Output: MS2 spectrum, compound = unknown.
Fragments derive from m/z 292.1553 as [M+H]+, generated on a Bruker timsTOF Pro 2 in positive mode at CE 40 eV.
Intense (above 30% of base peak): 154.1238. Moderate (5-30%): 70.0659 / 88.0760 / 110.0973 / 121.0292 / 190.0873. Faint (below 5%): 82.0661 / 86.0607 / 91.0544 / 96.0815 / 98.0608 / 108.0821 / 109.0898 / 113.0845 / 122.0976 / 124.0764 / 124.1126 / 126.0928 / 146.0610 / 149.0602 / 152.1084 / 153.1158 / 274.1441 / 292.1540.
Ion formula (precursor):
C16H22NO4+
Interpret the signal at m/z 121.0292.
C7H5O2+
Loss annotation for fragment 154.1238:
C7H6O3
Proposed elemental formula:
C16H21NO4
Present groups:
carboxylic acid; tertiary amine; benzene ring; morpholine
Structure, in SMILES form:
O=C(O)c1ccccc1OCCN1CCOC2CCCC21
